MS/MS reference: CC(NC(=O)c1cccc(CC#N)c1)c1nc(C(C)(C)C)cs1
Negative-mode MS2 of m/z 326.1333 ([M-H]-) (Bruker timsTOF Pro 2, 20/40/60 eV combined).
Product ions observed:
-----
326.1339 | 100% C18H20N3OS-,
140.0542 | 71% C7H10NS-,
125.0307 | 34% C6H7NS-,
124.0230 | 13% C6H6NS-,
185.0724 | 4% C11H9N2O-,
116.0506 | 3% C8H6N-,
311.1101 | 2% C17H17N3OS-
-----
